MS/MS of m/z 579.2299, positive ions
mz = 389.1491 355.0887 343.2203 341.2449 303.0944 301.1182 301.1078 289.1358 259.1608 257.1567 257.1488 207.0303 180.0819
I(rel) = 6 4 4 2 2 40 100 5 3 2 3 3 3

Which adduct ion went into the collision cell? [2M+Na]+. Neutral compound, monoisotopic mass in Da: 278.1201. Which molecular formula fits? C13H18N4OS. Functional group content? urea; thiophene; pyrazole. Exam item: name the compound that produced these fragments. 3-[1-(2-methylpropyl)-1H-pyrazol-4-yl]-1-[(thiophen-2-yl)methyl]urea. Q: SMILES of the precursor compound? c1ccc(CNC(=O)Nc2cnn(CC(C)C)c2)s1. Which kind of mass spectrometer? Bruker timsTOF Pro 2. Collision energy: stepped 20/40/60 eV. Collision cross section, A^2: 249.0.
